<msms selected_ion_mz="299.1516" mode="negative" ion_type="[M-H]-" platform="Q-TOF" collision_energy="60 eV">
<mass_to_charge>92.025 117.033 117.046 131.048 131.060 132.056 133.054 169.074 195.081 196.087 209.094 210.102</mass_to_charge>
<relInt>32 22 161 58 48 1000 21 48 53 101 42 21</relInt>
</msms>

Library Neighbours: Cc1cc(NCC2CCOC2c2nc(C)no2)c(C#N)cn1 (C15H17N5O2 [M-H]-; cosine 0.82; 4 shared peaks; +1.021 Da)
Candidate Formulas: C16H20N4O2 (+0.8 ppm), C13H24ClF3N2 (+2.9 ppm), C14H25N2O3P (-4.7 ppm), C10H22F2N4O4 (-6.8 ppm); 27 CHNOPSFCl formulas within 10 ppm
Formula: C16H20N4O2
Fragments: 196.087 C12H10N3-, 132.056 C7H6N3-, 131.060 C8H7N2-, 117.046 C7H5N2-
Smiles: N#Cc1cnc(C)cc1N1CC2COCCC2(C(=O)NC)C1
